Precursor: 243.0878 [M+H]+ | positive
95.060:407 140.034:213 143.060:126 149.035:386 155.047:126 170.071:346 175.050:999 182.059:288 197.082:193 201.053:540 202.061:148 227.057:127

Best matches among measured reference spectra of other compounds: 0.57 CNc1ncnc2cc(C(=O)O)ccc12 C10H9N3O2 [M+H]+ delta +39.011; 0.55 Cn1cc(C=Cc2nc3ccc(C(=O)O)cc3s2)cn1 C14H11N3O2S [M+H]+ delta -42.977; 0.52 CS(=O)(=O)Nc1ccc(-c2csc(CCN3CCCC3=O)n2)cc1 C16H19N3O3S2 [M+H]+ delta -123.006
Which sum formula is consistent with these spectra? C12H10N4O2
Fragment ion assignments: 227.057 C11H7N4O2+, 197.082 C11H9N4+, 182.059 C10H6N4+
Structure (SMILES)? Cn1cc(-c2cn3ccc(C(=O)O)cc3n2)cn1
Instrument: Orbitrap ID-X
Energy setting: NCE 60
